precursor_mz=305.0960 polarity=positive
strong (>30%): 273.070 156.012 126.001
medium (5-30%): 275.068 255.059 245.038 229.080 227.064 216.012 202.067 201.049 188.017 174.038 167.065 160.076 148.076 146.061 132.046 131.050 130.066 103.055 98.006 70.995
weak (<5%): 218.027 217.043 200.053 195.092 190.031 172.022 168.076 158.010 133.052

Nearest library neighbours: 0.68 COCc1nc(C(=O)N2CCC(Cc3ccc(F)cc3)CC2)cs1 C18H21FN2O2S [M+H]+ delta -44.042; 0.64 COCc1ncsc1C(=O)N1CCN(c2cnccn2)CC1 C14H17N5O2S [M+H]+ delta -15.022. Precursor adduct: [M+H]+. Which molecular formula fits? C15H16N2O3S. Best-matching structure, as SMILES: COCc1ncsc1C(=O)N1CCCc2cccc(O)c21. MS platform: Bruker timsTOF Pro 2. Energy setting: stepped 20/40/60 eV. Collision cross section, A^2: 162.0.
